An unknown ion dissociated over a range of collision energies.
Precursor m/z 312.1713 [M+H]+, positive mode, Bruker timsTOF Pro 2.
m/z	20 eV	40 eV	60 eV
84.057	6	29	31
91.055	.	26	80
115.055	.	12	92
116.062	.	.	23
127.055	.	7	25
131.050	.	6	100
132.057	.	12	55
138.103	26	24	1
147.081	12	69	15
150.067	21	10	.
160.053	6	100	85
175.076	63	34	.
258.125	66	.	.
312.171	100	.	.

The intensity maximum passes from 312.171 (C18H22N3O2+) at low energy to 131.050 (C9H7O+) at high energy.
Write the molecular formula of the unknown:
C18H21N3O2
Top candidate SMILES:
COc1ccccc1C1CC1C(=O)Nc1ccnn1C1CCC1
Record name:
rac-(1R,2R)-N-(1-cyclobutyl-1H-pyrazol-5-yl)-2-(2-methoxyphenyl)cyclopropane-1-carboxamide
